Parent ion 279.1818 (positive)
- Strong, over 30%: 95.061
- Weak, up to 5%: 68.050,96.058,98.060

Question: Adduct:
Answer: [M+H]+
Question: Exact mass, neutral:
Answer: 278.1743
Question: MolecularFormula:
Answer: C14H22N4O2
Question: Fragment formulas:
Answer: 95.061 C5H7N2+
Question: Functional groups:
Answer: amide, lactam, pyrazole
Question: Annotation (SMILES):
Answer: CC(C)N(Cc1cnn(C)c1)C(=O)C1CC(=O)N(C)C1
Question: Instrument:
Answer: Bruker timsTOF Pro 2
Question: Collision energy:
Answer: 60 eV
Question: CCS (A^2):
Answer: 161.0
